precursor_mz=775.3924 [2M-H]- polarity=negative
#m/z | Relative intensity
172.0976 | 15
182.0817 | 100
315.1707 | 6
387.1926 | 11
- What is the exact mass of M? 388.1998
- What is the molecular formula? C21H28N2O5
- Output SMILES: Cc1cccc(N2CC(C(=O)N(CCC(=O)O)C3CCOCC3)CC2=O)c1C
- Assigned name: 3-{1-[1-(2,3-dimethylphenyl)-5-oxopyrrolidin-3-yl]-N-(oxan-4-yl)formamido}propanoic acid
- MS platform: Bruker timsTOF Pro 2
- Energy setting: 60 eV
- Collision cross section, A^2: 281.6
